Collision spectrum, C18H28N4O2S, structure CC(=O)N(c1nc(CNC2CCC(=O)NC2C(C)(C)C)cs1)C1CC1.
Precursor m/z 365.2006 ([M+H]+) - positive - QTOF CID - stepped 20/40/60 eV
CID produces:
mass | RelativeIntensity | ion
---: | ---: | ---:
100.0219 | 8 | C4H6NS+
113.0281 | 8 | 
119.0607 | 13 | 
120.0685 | 51 | C7H8N2+
126.0374 | 6 | 
128.0169 | 24 | 
136.0220 | 5 | C7H6NS+
153.0487 | 58 | C7H9N2S+
195.0591 | 44 | C9H11N2OS+
278.0961 | 4 | C13H16N3O2S+
323.1900 | 13 | C16H27N4OS+
365.2013 | 100 | C18H29N4O2S+
